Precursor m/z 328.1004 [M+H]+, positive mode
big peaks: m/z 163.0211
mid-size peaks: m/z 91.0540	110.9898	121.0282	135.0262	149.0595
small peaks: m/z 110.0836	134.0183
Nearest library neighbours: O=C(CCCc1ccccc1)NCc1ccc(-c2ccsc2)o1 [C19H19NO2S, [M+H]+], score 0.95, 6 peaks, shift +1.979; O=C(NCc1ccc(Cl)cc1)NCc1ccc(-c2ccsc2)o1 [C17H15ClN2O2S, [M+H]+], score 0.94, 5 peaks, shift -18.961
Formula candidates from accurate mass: C18H17NO3S (+0.6 ppm), C10H18F5NO3S (+1.1 ppm), C6H17F4N7S2 (+2.5 ppm); 32 CHNOPSFCl formulas within 5 ppm
Which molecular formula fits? C18H17NO3S
Output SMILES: CCOc1ccc(C(=O)NCc2ccc(-c3ccsc3)o2)cc1
Instrument: Orbitrap ID-X
CE: stepped or merged NCE 15/20/60
